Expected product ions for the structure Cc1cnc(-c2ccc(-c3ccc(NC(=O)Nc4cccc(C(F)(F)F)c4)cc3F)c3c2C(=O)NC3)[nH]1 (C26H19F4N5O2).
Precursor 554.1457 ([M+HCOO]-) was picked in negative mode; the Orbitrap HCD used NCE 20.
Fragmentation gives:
321.1146 100, 347.0935 52,
508.1387 14
